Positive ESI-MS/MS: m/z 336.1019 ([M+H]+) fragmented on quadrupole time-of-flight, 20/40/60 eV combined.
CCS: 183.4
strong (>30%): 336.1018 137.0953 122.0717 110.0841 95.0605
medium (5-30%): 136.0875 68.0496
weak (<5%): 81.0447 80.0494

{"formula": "C15H17N3O4S", "fragments": "136.0875 C7H10N3+; 122.0717 C6H8N3+; 95.0605 C5H7N2+", "smiles": "COC(=O)c1ccc(S(=O)(=O)Nc2ccc(N(C)C)nc2)cc1"}
